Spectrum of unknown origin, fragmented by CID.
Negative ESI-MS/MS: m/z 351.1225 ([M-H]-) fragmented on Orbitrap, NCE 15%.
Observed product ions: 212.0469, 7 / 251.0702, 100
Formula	C21H20O5
Smiles	C#CCOc1ccc(C(=O)c2ccc(OCCCCC(=O)O)cc2)cc1
